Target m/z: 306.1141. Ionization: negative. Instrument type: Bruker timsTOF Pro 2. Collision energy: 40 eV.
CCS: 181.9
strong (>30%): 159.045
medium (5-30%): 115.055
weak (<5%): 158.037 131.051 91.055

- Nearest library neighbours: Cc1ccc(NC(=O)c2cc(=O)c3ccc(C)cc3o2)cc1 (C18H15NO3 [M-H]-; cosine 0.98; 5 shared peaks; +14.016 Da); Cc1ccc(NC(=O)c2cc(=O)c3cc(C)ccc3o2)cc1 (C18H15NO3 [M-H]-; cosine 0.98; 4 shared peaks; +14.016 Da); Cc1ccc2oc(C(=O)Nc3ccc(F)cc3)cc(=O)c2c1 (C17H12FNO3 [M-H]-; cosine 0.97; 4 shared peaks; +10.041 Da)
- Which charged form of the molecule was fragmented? [M-H]-
- Calc. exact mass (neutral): 307.1208
- Candidate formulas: C19H17NO3 (+1.7 ppm), C11H21N3O5S (+3.9 ppm), C13H18N5O2P (+5.1 ppm), C10H22N5O2PS (-5.9 ppm); 37 CHNOPSFCl formulas within 10 ppm
- Which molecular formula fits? C19H17NO3
- What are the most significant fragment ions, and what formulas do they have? 159.045 C10H7O2-; 158.037 C10H6O2-; 115.055 C9H7-
- Compound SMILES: c1(=O)cc(C(=O)Nc2ccc(CC)cc2)oc2ccc(C)cc12
